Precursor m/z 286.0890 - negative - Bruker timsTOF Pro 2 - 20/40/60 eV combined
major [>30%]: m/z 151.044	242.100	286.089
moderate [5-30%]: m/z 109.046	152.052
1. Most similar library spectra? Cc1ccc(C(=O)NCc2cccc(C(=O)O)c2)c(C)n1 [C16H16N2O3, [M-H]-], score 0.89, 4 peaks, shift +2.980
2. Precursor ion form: [M-H]-
3. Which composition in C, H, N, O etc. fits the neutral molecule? C16H14FNO3
4. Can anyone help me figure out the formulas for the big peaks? 242.100 C15H13FNO-; 152.052 C8H7FNO-; 151.044 C8H6FNO-; 109.046 C7H6F-
5. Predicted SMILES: Cc1ccc(C(=O)NCc2cccc(C(=O)O)c2)cc1F
